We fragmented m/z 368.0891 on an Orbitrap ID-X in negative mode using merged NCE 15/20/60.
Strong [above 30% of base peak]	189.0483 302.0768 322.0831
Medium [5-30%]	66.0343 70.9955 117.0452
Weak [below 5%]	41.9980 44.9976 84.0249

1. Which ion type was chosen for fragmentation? [M+HCOO]-
2. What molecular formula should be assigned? C15H15F2N3OS
3. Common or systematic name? 3,3-difluoro-N-[4-(4-methyl-1,3-thiazol-2-yl)phenyl]pyrrolidine-1-carboxamide
4. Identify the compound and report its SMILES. Cc1csc(-c2ccc(NC(=O)N3CCC(F)(F)C3)cc2)n1
